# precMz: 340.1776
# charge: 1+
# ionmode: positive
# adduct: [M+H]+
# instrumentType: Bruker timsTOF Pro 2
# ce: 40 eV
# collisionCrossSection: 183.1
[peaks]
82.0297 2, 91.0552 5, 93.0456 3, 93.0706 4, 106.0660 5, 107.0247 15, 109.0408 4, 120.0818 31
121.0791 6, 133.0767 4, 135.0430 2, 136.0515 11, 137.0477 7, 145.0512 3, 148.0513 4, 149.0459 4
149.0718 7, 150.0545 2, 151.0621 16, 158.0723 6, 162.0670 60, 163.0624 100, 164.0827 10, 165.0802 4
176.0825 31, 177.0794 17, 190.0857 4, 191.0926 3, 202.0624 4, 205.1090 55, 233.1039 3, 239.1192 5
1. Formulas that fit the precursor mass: C18H21N5O2 (+2.4 ppm), C17H26ClN3O2 (-3.0 ppm), C13H22ClN9 (+4.9 ppm), C13H21F4N5O (+6.2 ppm); 33 CHNOPSFCl formulas within 10 ppm
2. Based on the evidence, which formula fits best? C18H21N5O2
3. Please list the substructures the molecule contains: amide, benzene ring, pyrimidine
4. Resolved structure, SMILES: c1(C)ccccc1NC(=O)CN(CCC)c1ncnc2onc(C)c12
5. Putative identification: 2-({3-methyl-[1,2]oxazolo[5,4-d]pyrimidin-4-yl}(propyl)amino)-N-(2-methylphenyl)acetamide
